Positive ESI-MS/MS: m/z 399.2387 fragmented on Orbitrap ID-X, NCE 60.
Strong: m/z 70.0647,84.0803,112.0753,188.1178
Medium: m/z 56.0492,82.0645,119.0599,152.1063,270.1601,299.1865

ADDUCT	[M+H]+
NEUTRAL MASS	398.2318
PRECURSOR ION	C22H31N4O3+
DIAGNOSTIC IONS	84.0803 = tetrahydropyridinium (piperidine type), 70.0647 = pyrrolinium (proline/pyrrolidine immonium)
FORMULA	C22H30N4O3
SMILES	CC(C)(C)OC(=O)N1CCCC(C(=O)N2CCC(n3cnc4ccccc43)C2)C1
